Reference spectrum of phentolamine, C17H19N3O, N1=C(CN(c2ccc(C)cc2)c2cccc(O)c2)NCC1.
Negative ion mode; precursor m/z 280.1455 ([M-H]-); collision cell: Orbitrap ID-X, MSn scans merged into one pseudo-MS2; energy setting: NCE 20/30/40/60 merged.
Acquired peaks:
41.0142 18 CHN2-
65.0142 25
92.0139 14
120.0451 32 C7H6NO-
132.0451 21 C8H6NO-
133.0403 38
134.0607 15
161.0713 9 C9H9N2O-
181.0525 7 C12H7NO-
196.0760 46 C13H10NO-
197.0838 12 C13H11NO-
280.1443 100 C17H18N3O-
